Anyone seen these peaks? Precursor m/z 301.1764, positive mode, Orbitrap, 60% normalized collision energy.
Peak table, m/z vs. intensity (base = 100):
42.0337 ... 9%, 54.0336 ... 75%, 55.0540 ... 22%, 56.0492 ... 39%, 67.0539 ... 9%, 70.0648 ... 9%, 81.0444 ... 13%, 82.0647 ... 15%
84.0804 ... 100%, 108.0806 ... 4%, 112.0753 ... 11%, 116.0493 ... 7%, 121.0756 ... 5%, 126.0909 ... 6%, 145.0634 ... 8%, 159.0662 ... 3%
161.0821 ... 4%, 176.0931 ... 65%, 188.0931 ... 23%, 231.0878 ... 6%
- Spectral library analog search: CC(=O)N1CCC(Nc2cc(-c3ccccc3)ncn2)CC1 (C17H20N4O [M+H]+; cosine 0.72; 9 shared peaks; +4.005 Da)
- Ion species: [M+H]+
- Possible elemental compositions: C20H22F2 (+0.6 ppm), C10H20F4N6 (+1.9 ppm), C15H20N6O (-2.5 ppm), C17H29ClS (+4.2 ppm); 11 CHNOPSFCl formulas within 5 ppm
- MolecularFormula: C15H20N6O
- Key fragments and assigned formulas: 176.0931 C8H10N5+, 84.0804 C5H10N+, 54.0336 C3H4N+
- Proposed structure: C1(c2nnc3ccc(NC4CCN(C(C)=O)CC4)nn23)CC1
